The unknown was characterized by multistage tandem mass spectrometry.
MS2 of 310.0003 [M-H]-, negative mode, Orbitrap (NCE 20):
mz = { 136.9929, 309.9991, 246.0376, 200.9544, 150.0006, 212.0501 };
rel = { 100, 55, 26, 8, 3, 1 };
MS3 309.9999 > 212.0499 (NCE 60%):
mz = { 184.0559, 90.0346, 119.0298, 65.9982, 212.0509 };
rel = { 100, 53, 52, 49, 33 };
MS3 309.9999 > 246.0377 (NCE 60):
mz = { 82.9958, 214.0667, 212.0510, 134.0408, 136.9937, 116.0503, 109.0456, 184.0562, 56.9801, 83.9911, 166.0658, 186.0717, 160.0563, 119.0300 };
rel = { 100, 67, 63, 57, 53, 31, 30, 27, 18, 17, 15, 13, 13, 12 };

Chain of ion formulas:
C13H9FNO3S2- -(O2S)-> C13H9FNOS-
1. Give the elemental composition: C13H10FNO3S2
2. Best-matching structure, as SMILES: O=C1CS(=O)(=O)N(Cc2cccc(F)c2)c2ccsc21
